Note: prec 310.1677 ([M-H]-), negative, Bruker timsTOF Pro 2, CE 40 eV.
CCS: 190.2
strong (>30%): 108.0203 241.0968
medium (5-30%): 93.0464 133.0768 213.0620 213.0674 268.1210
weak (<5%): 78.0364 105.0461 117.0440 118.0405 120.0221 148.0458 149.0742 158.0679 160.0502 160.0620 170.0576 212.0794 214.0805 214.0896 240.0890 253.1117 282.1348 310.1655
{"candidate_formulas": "C17H21N5O (+1.2 ppm), C11H26ClN5O3 (+8.2 ppm), C17H26FNOS (+9.8 ppm); 20 CHNOPSFCl formulas within 10 ppm", "formula": "C17H21N5O", "fragments": "241.0968 C12H11N5O-, 133.0768 C8H9N2-, 108.0203 C4H2N3O-", "smiles": "CC(C1CC1)n1cc(NC(=O)c2ccc(NC3CC3)nc2)cn1"}
